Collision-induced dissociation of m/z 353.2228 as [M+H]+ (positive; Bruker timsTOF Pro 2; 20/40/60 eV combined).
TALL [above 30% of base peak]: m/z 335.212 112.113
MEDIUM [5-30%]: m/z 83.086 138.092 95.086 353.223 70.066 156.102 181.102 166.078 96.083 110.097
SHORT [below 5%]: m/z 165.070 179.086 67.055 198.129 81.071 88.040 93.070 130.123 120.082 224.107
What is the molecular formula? C22H28N2O2. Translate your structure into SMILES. c1(-c2ccccc2)cccc(CCNC(=O)N2CCCC(C)(O)CC2)c1.
